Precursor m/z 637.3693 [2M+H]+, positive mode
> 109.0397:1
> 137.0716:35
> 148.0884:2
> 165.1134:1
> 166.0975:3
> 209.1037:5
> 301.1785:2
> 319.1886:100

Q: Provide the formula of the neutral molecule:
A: C15H22N6O2
Q: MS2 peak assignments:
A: 319.1886 C15H23N6O2+; 209.1037 C9H13N4O2+; 166.0975 C8H12N3O+; 137.0716 C7H9N2O+
Q: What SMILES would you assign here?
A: CCn1cc(C(=O)NCC2CCC(c3nc(C)n[nH]3)O2)c(C)n1
Q: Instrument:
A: Bruker timsTOF Pro 2
Q: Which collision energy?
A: 20/40/60 eV combined
Q: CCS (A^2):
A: 273.7
